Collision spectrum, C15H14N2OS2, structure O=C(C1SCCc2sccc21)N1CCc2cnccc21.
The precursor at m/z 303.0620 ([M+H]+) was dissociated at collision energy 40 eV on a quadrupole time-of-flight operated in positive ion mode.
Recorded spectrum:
> 30 %: 121.0764, 154.9987 | 5–30 %: 121.0109, 122.0183 | ≤ 5 %: 111.0261
CCS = 170.2
